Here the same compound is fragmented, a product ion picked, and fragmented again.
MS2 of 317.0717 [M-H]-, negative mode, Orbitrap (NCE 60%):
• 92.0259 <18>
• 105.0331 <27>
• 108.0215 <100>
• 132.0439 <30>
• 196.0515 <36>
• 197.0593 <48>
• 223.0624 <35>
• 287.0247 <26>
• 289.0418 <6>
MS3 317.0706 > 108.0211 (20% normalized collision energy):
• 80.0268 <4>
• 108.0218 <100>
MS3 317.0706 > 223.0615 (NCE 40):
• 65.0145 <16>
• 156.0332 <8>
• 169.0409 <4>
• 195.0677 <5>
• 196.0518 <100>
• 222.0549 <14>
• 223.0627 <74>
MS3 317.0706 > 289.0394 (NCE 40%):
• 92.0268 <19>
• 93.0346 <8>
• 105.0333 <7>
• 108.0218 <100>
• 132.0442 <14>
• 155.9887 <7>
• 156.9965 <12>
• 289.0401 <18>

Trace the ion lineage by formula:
C14H13N4O3S- -(C2H4)-> C12H9N4O3S-
1. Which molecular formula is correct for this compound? C14H14N4O3S
2. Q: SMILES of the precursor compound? CCOc1ccccc1S(=O)(=O)Nc1cnc2ccnn2c1
